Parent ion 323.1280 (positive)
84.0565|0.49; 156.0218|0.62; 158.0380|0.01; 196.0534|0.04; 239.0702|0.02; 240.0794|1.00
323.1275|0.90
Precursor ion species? [M+H]+. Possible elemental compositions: C15H19ClN4O2 (+3.3 ppm), C21H19FS (+4.9 ppm), C13H20F6S (+5.4 ppm); 59 CHNOPSFCl formulas within 10 ppm. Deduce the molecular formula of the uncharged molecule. C15H19ClN4O2. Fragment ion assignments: 240.0794 C12H15ClNO2+, 156.0218 C7H7ClNO+, 84.0565 C3H6N3+. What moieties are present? aniline nitrogen; benzene ring; aryl chloride. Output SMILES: Cn1cnnc1CNc1cc(Cl)ccc1OCC1CCCO1. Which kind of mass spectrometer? Bruker timsTOF Pro 2. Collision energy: 20 eV. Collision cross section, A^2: 171.2.
